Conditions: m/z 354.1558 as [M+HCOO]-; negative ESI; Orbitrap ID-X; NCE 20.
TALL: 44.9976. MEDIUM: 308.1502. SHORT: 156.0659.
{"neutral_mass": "309.1576", "candidate_formulas": "C16H23NO5 (-0.1 ppm), C11H24ClN5O3 (+2.7 ppm), C17H27NS2 (-2.9 ppm), C10H24N5O4P (+3.3 ppm), C9H20FN7O4 (+4.9 ppm); 12 CHNOPSFCl formulas within 5 ppm", "formula": "C16H23NO5", "fragments": "308.1502 C16H22NO5-", "smiles": "COc1ccc(CC(=O)NCC2(O)CCOCC2)cc1OC"}
